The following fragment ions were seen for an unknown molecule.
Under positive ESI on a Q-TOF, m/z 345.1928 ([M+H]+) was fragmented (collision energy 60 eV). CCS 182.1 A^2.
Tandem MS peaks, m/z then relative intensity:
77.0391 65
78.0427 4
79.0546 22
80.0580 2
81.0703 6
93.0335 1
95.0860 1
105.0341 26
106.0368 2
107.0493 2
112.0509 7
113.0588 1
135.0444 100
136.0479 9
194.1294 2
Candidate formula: C18H24N4O3
Proposed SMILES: c1ccc(CNC2CCCCC2Cc2n[nH]c(=O)n2C)c2c1OCO2
